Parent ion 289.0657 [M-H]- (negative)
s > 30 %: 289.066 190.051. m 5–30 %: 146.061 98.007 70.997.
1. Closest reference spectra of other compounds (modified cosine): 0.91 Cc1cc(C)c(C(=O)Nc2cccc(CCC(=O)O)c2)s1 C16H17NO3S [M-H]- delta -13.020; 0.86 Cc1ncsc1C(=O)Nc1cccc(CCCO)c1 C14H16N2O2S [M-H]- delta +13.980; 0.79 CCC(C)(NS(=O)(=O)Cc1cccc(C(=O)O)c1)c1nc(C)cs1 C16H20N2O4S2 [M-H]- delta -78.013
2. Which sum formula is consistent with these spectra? C14H14N2O3S
3. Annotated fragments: 190.051 C10H8NO3-; 146.061 C9H8NO-; 98.007 C4H4NS-
4. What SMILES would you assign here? c1(C)ncsc1C(=O)Nc1ccc(CCC(=O)O)cc1
5. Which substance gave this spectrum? 3-[4-(4-methyl-1,3-thiazole-5-amido)phenyl]propanoic acid
6. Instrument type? Bruker timsTOF Pro 2
7. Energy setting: 20 eV
8. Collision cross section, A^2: 171.1
